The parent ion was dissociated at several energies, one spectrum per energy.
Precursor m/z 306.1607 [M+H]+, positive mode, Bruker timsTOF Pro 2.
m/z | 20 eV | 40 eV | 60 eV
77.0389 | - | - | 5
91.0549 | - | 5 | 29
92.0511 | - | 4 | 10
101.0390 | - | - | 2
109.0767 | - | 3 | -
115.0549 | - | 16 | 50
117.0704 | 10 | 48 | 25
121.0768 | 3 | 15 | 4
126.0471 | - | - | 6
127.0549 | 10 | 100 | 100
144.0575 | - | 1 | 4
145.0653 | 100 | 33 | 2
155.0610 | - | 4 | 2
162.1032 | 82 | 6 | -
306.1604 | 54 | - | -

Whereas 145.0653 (C10H9O+) is the most intense fragment under gentle conditions, 127.0549 (C10H7+) prevails under harsh ones.
fragments: 162.1032 C9H12N3+; 145.0653 C10H9O+; 127.0549 C10H7+; 121.0768 C7H9N2+; 117.0704 C9H9+; 115.0549 C9H7+; 92.0511 C6H6N+; 91.0549 C7H7+
formula: C19H19N3O
smiles: N#CCCN(Cc1ccccn1)C(=O)C1CC1c1ccccc1
